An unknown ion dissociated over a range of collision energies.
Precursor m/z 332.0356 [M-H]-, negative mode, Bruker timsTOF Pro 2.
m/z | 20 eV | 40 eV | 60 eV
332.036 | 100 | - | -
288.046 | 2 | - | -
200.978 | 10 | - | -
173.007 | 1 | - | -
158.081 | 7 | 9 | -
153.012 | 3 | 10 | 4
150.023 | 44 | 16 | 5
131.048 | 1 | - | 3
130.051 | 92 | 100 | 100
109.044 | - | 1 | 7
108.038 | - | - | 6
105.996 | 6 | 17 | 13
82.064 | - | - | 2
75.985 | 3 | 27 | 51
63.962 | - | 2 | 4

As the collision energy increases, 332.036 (C13H15ClNO5S-) gives way to 130.051 (C5H8NO3-) as the dominant ion.
Peak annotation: 200.978 C8H6ClO2S-; 150.023 C4H8NO3S-; 130.051 C5H8NO3-; 105.996 C2H4NO2S-; 75.985 CH2NOS-. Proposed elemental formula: C13H16ClNO5S. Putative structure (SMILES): O=C(O)C1CN(S(=O)(=O)CCc2cccc(Cl)c2)CCO1.
